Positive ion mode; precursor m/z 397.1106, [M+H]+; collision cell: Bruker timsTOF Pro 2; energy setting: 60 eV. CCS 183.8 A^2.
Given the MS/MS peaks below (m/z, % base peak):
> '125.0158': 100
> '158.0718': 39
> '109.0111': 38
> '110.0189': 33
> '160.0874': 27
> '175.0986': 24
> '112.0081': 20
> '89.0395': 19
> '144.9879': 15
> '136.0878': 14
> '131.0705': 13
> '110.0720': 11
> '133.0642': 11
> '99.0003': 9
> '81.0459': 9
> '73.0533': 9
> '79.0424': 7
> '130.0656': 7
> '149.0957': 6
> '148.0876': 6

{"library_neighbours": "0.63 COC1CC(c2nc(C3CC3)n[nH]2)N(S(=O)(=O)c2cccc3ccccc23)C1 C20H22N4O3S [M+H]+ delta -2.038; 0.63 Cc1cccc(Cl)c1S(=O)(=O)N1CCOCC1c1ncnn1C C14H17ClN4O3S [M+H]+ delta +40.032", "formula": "C17H21ClN4O3S", "groups": "methoxy; sulfonamide; benzene ring; pyrrolidine; aryl chloride", "smiles": "COC1CC(c2nc(C3CC3)n[nH]2)N(S(=O)(=O)c2c(C)cccc2Cl)C1"}
